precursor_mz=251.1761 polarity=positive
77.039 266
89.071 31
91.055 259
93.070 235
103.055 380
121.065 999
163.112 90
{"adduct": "[M+H]+", "neutral_mass": "250.1681", "candidate_formulas": "C7H22N8S (0.0 ppm), C14H22N2O2 (+2.8 ppm), C9H23ClN6 (+6.2 ppm); 7 CHNOPSFCl formulas within 10 ppm", "formula": "C14H22N2O2", "fragments": "121.065 C8H9O+; 103.055 C8H7+; 93.070 C7H9+; 91.055 C7H7+; 77.039 C6H5+", "diagnostic_ions": "91.055 = benzyl/tropylium; 77.039 = phenyl", "rdbe": "5", "groups": "urea, benzene ring", "smiles": "CCNC(=O)NC(C)c1cccc(OC(C)C)c1", "name": "3-ethyl-1-{1-[3-(propan-2-yloxy)phenyl]ethyl}urea", "instrument": "Bruker timsTOF Pro 2", "collision_energy": "40 eV", "ccs": "163.3"}
